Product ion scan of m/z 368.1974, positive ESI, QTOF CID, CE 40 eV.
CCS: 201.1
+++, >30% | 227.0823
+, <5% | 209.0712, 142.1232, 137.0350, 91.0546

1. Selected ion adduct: [M+H]+
2. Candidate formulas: C21H25N3O3 (+1.4 ppm), C13H30ClN7OS (-5.4 ppm), C19H24F3N3O (+8.1 ppm); 48 CHNOPSFCl formulas within 10 ppm
3. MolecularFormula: C21H25N3O3
4. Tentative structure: O(c1ccc(C)cc1)c1ccc(NC(=O)N2CCC(C3CCOC3)C2)cn1
